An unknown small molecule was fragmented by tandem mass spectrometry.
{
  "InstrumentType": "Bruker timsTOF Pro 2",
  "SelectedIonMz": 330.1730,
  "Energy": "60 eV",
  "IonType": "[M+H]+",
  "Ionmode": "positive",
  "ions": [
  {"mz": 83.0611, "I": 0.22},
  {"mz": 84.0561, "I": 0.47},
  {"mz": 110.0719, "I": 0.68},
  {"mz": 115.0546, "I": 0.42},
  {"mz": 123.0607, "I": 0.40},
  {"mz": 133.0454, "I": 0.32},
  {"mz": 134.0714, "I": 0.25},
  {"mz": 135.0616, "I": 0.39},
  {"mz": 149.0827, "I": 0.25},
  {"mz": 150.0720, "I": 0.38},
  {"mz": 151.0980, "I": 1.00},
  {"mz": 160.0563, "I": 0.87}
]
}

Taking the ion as [M+H]+, the neutral mass is 330.1730 - 1.0073 = 329.1657 Da.
10 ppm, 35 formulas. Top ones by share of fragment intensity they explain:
C17H20FN5O +1.6 ppm, 100%
C14H21F2N5O2 -1.8 ppm, 85%
C14H24FN5OS -8.6 ppm, 85%
Best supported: C17H20FN5O, mass error +1.6 ppm, RDBE 10.
Main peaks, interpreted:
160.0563 C10H7FN+, loss of C7H14N4O
151.0980 C7H11N4+, loss of C10H10FNO
123.0607 C8H8F+, loss of C9H13N5O
115.0546 C9H7+, loss of C8H14FN5O
84.0561 C3H6N3+, loss of C14H15FN2O
Bond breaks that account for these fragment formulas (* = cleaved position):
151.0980 *C1Cn2c(C)nnc2CN1C
84.0561 *c1nnc(C)n1*
Our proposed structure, Cc1nnc2n1CC(C(=O)N1CCc3cc(F)ccc3C1)N(C)C2, matches the formula C17H20FN5O.
